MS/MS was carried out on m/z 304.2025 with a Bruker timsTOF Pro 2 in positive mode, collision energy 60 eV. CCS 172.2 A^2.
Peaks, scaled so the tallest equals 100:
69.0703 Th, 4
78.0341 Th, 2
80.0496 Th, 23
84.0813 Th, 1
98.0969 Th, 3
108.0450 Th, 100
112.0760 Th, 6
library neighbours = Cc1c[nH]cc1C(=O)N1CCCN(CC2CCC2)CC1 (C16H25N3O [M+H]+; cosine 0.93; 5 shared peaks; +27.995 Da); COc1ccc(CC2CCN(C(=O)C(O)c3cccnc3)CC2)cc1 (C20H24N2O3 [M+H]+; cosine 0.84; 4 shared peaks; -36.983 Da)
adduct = [M+H]+
formula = C17H25N3O2
precursor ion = C17H26N3O2+
smiles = c1cc(C(=O)N2CCC(C(=O)N3CCCCC3)CC2)n(C)c1
